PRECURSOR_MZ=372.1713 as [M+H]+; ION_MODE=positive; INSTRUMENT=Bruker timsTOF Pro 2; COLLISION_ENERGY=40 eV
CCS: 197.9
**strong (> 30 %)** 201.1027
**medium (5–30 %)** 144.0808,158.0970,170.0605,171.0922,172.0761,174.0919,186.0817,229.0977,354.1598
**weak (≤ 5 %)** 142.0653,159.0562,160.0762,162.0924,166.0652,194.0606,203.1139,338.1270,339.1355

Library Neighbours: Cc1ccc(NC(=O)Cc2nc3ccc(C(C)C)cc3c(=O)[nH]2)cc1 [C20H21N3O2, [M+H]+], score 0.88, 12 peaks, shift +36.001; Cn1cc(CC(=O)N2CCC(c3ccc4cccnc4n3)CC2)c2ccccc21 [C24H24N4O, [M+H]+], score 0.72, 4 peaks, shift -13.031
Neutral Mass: 371.1634
Formula: C23H21N3O2
Fragments: 229.0977 C13H13N2O2+, 201.1027 C12H13N2O+, 171.0922 C11H11N2+
Groups: amide; benzene ring; pyrimidine
Smiles: c1(CC(=O)Nc2cccc3ccccc23)nc2ccc(C(C)C)cc2c(=O)[nH]1
